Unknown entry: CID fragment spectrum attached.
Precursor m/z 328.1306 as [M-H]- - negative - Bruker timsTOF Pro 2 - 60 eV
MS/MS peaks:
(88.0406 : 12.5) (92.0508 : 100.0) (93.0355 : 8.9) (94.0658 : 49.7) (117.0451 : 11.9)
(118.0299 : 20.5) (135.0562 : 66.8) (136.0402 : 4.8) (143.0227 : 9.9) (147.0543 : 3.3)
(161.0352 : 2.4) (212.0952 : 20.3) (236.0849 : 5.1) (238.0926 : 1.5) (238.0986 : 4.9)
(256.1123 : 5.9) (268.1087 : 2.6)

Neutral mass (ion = [M-H]-): 328.1306 + 1.0073 = 329.1379 Da.
Note: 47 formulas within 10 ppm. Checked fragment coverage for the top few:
C17H19N3O4 +1.0 ppm, 100%
C10H19N9O2S -1.1 ppm, 100%
C11H20N7O3P +4.1 ppm, 100%
C15H16FN7O -6.6 ppm, 100%
Candidate C17H19N3O4 preferred (+1.0 ppm, RDBE 10); candidates such as C10H19N9O2S achieve the same coverage only with more heteroatom kinds.
Main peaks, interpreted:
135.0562 C7H7N2O-, loss of C10H11NO3
118.0299 C7H4NO-, loss of C10H14N2O3
117.0451 C7H5N2-, loss of C10H13NO4
94.0658 C6H8N-, loss of C11H10N2O4
93.0355 C6H5O-, loss of C11H13N3O3
92.0508 C6H6N-, loss of C11H12N2O4
88.0406 C3H6NO2-, loss of C14H12N2O2
Explained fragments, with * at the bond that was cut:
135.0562 *NC(=O)c1ccc(C)n1C
94.0658 *c1ccc(C)n1C
92.0508 *c1ccc(C)n1C
88.0406 *NCCC(=O)O
Output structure Cc1ccc(C(=O)Nc2ccc(C(=O)NCCC(=O)O)cc2)n1C, formula C17H19N3O4.
